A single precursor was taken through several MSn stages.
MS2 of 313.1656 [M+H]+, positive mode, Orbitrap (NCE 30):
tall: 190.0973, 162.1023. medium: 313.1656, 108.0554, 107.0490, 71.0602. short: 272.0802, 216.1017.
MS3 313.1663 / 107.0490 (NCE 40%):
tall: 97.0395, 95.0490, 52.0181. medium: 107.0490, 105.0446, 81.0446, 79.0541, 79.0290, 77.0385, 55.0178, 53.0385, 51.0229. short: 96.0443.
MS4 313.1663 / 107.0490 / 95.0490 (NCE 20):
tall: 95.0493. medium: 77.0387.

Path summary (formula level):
C17H21N4O2+, minus C10H14N4O gives C7H7O+, minus C gives C6H7O+
Formula	C17H20N4O2
Smiles	O=C(NCc1cccc(O)c1)C1CCN(c2cnccn2)CC1
